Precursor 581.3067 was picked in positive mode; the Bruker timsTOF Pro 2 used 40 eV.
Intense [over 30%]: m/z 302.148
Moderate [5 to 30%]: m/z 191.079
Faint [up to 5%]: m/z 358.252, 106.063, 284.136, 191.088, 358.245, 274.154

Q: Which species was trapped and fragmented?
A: [2M+Na]+
Q: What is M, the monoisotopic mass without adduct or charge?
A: 279.1583
Q: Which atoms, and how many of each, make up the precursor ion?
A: C28H42N6NaO6+
Q: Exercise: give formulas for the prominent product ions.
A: 302.148 C14H21N3NaO3+
Q: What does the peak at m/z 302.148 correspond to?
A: C14H21N3NaO3+
Q: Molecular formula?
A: C14H21N3O3
Q: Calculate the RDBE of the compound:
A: 6
Q: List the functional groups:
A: carboxylic acid, amide, piperidine, pyrazole
Q: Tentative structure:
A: C1CCC(C(=O)O)N(C(=O)c2cnn(C(C)(C)C)c2)C1
